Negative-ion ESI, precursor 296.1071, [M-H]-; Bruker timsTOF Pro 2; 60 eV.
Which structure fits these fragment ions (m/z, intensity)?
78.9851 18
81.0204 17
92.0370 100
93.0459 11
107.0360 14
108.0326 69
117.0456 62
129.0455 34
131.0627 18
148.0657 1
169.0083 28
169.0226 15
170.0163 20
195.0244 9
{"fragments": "170.0163 C6H6N2O2S-; 169.0083 C6H5N2O2S-; 117.0456 C7H5N2-", "formula": "C13H19N3O3S", "groups": "amide, aniline nitrogen, pyridine, pyrrolidine", "smiles": "CCC(=O)N1CCC(Nc2ccc(S(C)(=O)=O)cn2)C1", "name": "1-{3-[(5-methanesulfonylpyridin-2-yl)amino]pyrrolidin-1-yl}propan-1-one"}
